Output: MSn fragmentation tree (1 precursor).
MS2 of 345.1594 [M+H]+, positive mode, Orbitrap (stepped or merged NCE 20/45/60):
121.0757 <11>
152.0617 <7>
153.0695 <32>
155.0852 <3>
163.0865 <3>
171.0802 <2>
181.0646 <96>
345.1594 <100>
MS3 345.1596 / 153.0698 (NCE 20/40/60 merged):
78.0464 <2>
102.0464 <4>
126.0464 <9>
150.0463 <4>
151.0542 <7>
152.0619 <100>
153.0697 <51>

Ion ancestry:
C22H21N2O2+, minus C10H12N2O2 gives C12H9+
FORMULA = C22H20N2O2
SMILES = CC(=O)N(C)c1ccc(NC(=O)c2ccc(-c3ccccc3)cc2)cc1
